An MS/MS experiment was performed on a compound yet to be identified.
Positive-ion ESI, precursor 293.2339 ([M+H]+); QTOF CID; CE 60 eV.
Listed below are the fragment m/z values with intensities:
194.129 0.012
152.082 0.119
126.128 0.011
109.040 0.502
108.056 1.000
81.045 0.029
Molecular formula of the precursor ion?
C16H29N4O+
Q: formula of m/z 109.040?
C5H5N2O+
To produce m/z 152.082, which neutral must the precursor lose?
C9H19N
Composition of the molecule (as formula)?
C16H28N4O
Double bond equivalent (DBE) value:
5
Groups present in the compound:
amide, tertiary amine, pyrazole
Q: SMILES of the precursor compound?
C(CN1CCCCCC1)N(CCC)C(=O)c1n[nH]cc1C
